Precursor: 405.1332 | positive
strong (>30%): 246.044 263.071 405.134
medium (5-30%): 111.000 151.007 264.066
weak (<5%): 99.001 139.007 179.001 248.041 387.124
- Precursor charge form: [M+H]+
- Which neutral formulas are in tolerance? C19H21ClN4O4 (+2.0 ppm), C11H23Cl2F5N6 (-5.5 ppm), C14H27ClF2N4OS2 (-5.8 ppm); 182 CHNOPSFCl formulas within 10 ppm
- So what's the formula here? C19H21ClN4O4
- Compound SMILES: O=C(O)CC1(NC(=O)c2nc(C3CC3)n(-c3ccccc3Cl)n2)CCOCC1
- Which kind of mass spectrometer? Bruker timsTOF Pro 2
- CE: stepped 20/40/60 eV
- Collision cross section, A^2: 198.6
